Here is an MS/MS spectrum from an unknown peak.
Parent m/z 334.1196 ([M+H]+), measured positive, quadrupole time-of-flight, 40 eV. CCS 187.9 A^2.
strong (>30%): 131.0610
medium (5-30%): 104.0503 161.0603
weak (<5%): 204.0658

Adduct [M+H]+ -> M = 334.1196 - 1.0073 = 333.1123 Da
70 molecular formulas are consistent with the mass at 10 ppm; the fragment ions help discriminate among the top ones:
C16H16FN3O4 -0.5 ppm, 100%
C12H15N9OS +0.9 ppm, 100%
C17H20NO4P -2.0 ppm, 100%
C18H20ClNO3 -2.5 ppm, 100%
C19H15N3O3 +2.9 ppm, 100%
Fragment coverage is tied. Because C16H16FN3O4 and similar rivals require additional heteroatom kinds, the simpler C19H15N3O3 is chosen (+2.9 ppm; RDBE 14).
Going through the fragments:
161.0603 C10H9O2+, loss of C9H7N3O
131.0610 C8H7N2+, loss of C11H9NO3
The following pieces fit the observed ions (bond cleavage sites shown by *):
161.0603 *c1cc(=O)c2cc(C)ccc2o1
131.0610 *Cc1nc2ccccc2[nH]1
Candidate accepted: c12ccccc1nc(CNC(=O)c1cc(=O)c3cc(C)ccc3o1)[nH]2, C19H15N3O3.
